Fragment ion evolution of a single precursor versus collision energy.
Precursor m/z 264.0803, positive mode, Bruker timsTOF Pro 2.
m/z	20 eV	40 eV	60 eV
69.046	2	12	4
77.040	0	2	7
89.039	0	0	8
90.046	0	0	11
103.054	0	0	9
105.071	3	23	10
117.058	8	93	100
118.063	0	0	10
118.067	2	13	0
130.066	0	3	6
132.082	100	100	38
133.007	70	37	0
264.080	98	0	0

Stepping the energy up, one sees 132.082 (C9H10N+) lose its lead to 117.058 (C8H7N+).
adduct: [M+H]+
fragments: 133.007 C3H5N2O2S+; 132.082 C9H10N+; 118.067 C8H8N+; 117.058 C8H7N+; 105.071 C8H9+; 90.046 C7H6+; 69.046 C3H5N2+
formula: C12H13N3O2S
smiles: Cc1cccc2c1CCN2S(=O)(=O)c1cn[nH]c1
